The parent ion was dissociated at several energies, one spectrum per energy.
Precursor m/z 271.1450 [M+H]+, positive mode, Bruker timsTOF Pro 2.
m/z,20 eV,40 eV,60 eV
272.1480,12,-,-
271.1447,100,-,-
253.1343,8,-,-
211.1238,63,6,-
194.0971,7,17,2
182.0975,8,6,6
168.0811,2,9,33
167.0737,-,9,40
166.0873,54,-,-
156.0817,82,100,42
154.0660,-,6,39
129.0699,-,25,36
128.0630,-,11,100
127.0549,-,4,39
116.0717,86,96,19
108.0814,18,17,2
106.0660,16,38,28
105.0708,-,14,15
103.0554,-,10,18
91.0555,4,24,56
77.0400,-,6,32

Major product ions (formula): 211.1238 C14H15N2+, 168.0811 C12H10N+, 167.0737 C12H9N+, 166.0873 C9H12NO2+, 156.0817 C11H10N+, 154.0660 C11H8N+, 116.0717 C5H10NO2+, 108.0814 C7H10N+. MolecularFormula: C16H18N2O2. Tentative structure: COCC(=O)N1CCn2cccc2C1c1ccccc1.
